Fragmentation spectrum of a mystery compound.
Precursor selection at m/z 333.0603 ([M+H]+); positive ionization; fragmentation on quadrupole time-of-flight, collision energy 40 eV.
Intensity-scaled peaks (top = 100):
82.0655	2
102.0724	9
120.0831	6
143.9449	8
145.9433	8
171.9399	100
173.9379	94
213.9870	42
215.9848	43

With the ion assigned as [M+H]+, the free molecule has mass 333.0603 - 1.0073 = 332.0530.
Allowing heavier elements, C13H18BrFN2O2 fits at -1.6 ppm (RDBE 5).
Fragments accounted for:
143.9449 C4H3BrN+, loss of C9H16FNO2
120.0831 C5H11FNO+, loss of C8H8BrNO
102.0724 C5H9FN+, loss of C8H10BrNO2
The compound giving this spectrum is [(2S,4S)-1-[4-bromo-1-(propan-2-yl)-1H-pyrrole-2-carbonyl]-4-fluoropyrrolidin-2-yl]methanol, C13H18BrFN2O2, SMILES CC(C)n1cc(Br)cc1C(=O)N1CC(F)CC1CO.
